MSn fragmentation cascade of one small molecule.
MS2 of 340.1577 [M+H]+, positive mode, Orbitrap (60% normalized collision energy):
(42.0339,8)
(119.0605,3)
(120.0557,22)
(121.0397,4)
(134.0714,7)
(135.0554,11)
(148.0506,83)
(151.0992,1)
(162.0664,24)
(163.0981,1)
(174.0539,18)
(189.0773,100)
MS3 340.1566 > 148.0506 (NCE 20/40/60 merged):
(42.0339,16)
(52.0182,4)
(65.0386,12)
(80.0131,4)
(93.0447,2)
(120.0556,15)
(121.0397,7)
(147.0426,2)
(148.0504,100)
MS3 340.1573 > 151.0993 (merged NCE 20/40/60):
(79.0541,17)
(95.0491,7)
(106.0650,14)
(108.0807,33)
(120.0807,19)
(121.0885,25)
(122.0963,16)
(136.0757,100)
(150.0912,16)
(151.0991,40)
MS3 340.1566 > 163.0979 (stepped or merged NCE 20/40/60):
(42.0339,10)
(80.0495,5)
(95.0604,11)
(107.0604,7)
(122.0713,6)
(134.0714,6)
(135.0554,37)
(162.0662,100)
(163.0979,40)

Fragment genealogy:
C18H19FN5O+ -(C10H8FNO)-> C8H11N4+
{"formula": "C18H18FN5O", "smiles": "Cn1cc(-c2nn(C)cc2C(=O)Nc2ccc(F)c(C3CC3)c2)cn1"}
